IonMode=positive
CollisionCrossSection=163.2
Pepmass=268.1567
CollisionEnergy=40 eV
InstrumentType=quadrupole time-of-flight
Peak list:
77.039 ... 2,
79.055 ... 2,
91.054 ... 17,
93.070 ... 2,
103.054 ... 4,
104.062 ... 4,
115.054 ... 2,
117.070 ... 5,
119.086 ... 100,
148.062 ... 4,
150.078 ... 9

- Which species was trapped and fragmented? [M+H]+
- Give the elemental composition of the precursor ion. C15H18N5+
- For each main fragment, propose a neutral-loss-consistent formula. 150.078 C6H8N5+, 119.086 C9H11+, 117.070 C9H9+, 103.054 C8H7+, 91.054 C7H7+
- m/z 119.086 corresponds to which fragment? C9H11+
- what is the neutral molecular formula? C15H17N5
- SMILES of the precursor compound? Cc1ccc(C)c(CN(C)c2ncnc3[nH]ncc23)c1
